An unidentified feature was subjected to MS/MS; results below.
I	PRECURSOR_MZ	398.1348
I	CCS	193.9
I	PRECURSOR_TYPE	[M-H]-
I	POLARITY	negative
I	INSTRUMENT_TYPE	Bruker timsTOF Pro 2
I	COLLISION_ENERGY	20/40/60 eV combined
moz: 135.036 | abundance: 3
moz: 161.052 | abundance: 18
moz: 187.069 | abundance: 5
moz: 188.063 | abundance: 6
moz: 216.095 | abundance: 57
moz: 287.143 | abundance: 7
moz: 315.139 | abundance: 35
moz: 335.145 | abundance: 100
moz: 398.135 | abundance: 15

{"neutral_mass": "399.1417", "formula": "C21H22FN3O2S", "groups": "amide, benzene ring, piperidine, imidazole, aryl fluoride", "smiles": "CS(=O)Cc1cccc(C(=O)N2CCC(c3nc4c(F)cccc4[nH]3)CC2)c1"}
